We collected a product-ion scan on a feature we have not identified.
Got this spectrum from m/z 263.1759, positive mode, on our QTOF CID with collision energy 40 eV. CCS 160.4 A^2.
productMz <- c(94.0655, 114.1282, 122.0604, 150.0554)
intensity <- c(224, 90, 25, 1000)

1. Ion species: [M+H]+
2. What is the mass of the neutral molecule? 262.1681
3. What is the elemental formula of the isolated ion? C15H23N2O2+
4. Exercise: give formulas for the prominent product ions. 150.0554 C8H8NO2+; 114.1282 C7H16N+; 94.0655 C6H8N+
5. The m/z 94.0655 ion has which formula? C6H8N+
6. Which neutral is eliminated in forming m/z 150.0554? C7H15N
7. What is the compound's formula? C15H22N2O2
8. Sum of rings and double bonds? 6
9. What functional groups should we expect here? amide; pyridine; long alkyl chain
10. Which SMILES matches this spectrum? Cc1cc(C)c(C(=O)N2CCCCCCC2)c(=O)[nH]1
